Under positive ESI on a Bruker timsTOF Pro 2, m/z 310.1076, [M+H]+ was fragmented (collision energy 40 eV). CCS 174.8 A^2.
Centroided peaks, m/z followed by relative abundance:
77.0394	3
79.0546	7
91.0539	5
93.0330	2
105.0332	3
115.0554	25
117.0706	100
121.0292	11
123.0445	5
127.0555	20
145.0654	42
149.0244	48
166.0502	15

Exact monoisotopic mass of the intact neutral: 309.1001. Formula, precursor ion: C18H16NO4+. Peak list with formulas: 149.0244 C8H5O3+; 145.0654 C10H9O+; 117.0706 C9H9+. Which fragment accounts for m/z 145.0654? C10H9O+. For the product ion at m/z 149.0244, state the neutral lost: C10H11NO. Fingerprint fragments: 105.0332 = benzoyl, 77.0394 = phenyl. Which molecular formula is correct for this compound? C18H15NO4. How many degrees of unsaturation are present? 12. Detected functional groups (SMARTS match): carboxylic acid; amide; benzene ring; furan. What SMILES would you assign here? O=C(O)c1ccc(C(=O)NCCc2cc3ccccc3o2)cc1.
